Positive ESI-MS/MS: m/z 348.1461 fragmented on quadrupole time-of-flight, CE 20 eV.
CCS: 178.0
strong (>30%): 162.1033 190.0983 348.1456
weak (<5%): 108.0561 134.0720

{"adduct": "[M+H]+", "candidate_formulas": "C12H23F2NO8 (-1.0 ppm), C19H17N5O2 (+1.7 ppm), C9H23F2N7OS2 (+4.2 ppm), C8H23ClFN9OS (-8.8 ppm); 63 CHNOPSFCl formulas within 10 ppm", "formula": "C19H17N5O2", "smiles": "c1cnc(N2CCCC(c3nc(-c4cc5ccccc5o4)no3)C2)nc1", "name": "2-{3-[3-(1-benzofuran-2-yl)-1,2,4-oxadiazol-5-yl]piperidin-1-yl}pyrimidine"}
